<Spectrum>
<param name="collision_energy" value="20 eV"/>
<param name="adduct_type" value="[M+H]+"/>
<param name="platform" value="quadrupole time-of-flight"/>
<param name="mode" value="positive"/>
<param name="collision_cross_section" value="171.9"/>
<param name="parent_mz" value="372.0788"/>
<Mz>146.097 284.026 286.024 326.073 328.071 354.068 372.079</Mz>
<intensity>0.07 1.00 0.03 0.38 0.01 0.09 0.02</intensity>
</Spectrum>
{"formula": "C15H18ClN3O4S", "smiles": "c1nn(C)c(S(=O)(=O)Nc2ccc(CC(CC)C(=O)O)cc2)c1Cl"}
